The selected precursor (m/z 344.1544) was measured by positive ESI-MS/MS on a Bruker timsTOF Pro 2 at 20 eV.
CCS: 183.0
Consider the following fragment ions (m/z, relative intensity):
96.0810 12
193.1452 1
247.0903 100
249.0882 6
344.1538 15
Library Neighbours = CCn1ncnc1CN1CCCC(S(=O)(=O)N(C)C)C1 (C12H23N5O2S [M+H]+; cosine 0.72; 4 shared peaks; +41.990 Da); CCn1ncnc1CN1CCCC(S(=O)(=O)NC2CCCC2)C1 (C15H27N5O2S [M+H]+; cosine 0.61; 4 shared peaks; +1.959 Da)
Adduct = [M+H]+
Candidate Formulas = C17H21N5OS (+1.3 ppm), C16H26ClN3OS (-4.0 ppm), C12H27FN3O3PS (-6.9 ppm); 50 CHNOPSFCl formulas within 10 ppm
Formula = C17H21N5OS
Groups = tertiary amine; pyrrolidine; thiophene
Smiles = Cc1nc(C)n(CC2CCCN2Cc2cc(-c3cccs3)on2)n1
